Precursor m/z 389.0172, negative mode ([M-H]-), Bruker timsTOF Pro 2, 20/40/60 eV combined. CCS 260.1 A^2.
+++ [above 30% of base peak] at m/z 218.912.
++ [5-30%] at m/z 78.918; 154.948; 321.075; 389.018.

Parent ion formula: C14H18BrN2O4S-
Neutral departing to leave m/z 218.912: C8H14N2O2
Any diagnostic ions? 78.918 = bromide
Deduce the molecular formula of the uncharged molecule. C14H19BrN2O4S
Detected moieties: carboxylic acid; tertiary amine; sulfonamide; benzene ring; piperazine; aryl bromide
Candidate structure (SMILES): CC(C)N1CCN(S(=O)(=O)c2ccc(C(=O)O)cc2Br)CC1
What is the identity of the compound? 3-bromo-4-{[4-(propan-2-yl)piperazin-1-yl]sulfonyl}benzoic acid
